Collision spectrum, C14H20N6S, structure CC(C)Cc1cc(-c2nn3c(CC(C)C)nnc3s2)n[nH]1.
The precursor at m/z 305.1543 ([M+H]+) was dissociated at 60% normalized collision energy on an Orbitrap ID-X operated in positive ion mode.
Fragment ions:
{"mz": [66.0335,84.0804,121.0506,122.0584,163.0978,167.0637,262.0999,305.1553], "y": [11,16,63,34,14,100,10,10], "ion": ["C4H4N+","","","","","","C11H14N6S+","C14H21N6S+"]}
